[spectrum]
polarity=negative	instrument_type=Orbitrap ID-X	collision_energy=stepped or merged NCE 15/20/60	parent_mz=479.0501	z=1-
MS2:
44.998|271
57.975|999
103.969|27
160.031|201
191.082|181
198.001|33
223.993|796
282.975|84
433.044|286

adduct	[M+HCOO]-
formula	C18H15FN4O4S2
smiles	COc1ccc(CN(c2ncns2)S(=O)(=O)c2ccc(F)c(C#N)c2)c(OC)c1
